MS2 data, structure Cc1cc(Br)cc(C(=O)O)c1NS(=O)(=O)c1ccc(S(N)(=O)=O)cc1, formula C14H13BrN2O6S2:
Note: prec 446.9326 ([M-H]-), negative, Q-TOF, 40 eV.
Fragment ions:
|| m/z || Intensity ||
|| 78.9196 || 31 ||
|| 155.0014 || 7 ||
|| 155.0065 || 12 ||
|| 156.0104 || 9 ||
|| 172.0080 || 41 ||
|| 172.0130 || 9 ||
|| 219.9714 || 12 ||
|| 219.9757 || 27 ||
|| 219.9786 || 15 ||
|| 260.0099 || 14 ||
|| 338.9807 || 100 ||
|| 340.9881 || 14 ||
|| 402.9456 || 100 ||
CCS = 176.3
